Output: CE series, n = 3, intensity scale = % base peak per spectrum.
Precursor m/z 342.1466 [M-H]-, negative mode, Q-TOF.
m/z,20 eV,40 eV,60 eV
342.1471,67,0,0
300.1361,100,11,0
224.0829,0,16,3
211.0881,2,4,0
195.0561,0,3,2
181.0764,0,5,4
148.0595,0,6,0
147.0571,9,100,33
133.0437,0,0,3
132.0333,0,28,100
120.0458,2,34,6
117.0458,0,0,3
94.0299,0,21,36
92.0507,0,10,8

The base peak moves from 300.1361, C16H18N3O3-, at the lowest energy to 132.0333, C7H4N2O-, at the highest.
Q: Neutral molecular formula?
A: C18H21N3O4
Q: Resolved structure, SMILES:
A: COCCn1cc(C(=O)Nc2ccccc2N(C)C(C)=O)ccc1=O
